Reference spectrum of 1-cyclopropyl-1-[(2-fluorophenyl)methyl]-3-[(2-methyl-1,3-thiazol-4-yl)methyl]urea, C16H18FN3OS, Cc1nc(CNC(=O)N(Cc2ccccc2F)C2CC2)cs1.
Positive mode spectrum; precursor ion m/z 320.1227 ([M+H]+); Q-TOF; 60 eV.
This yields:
70.9950 / 10; 83.0292 / 13; 109.0451 / 100; 112.0219 / 12
CCS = 170.1
